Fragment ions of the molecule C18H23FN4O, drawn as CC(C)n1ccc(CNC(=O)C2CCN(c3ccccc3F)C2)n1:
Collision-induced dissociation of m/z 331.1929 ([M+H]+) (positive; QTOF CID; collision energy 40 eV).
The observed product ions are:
# mz	I
81.045	1000
123.092	783
164.087	771
122.040	193
162.072	131
192.083	45
124.057	26
190.067	25
174.072	22
